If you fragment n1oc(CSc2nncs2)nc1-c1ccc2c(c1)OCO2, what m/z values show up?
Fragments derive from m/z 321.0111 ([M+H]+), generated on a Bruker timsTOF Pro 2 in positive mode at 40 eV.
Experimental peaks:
77.037; 13 | 107.048; 9 | 130.974; 100 | 136.042; 7 | 137.018; 7 | 158.969; 93
160.963; 9 | 161.032; 9 | 163.047; 15 | 172.033; 7 | 173.045; 4 | 175.049; 5
Ion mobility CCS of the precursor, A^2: 168.0
